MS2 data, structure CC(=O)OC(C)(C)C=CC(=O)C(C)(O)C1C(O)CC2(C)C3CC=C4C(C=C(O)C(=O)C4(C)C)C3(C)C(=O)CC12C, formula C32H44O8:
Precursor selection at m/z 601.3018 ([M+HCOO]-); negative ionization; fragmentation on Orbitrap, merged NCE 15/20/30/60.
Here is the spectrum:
Major, above 30% of base peak: 495.273, 59.013. Moderate, 5-30%: 601.299, 44.998, 477.263, 409.200, 121.066, 163.076, 426.203, 148.053, 299.127, 555.294. Minor, below 5%: 537.283, 85.065, 383.185, 137.060.
